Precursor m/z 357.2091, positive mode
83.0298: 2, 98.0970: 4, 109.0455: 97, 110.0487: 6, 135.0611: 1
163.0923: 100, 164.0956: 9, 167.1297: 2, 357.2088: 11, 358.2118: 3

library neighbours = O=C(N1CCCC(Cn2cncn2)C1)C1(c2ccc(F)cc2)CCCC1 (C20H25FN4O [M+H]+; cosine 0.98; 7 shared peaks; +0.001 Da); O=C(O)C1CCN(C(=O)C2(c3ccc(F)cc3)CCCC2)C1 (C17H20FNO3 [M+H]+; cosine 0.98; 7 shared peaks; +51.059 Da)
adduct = [M+H]+
formula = C20H25FN4O
fragments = 163.0923 C11H12F+, 109.0455 C7H6F+, 98.0970 C6H12N+
groups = amide, benzene ring, piperidine, aryl fluoride
smiles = O=C(N1CCC(Cn2cncn2)CC1)C1(c2ccccc2F)CCCC1
instrument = Bruker timsTOF Pro 2
collision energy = stepped 20/40/60 eV
ccs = 179.7
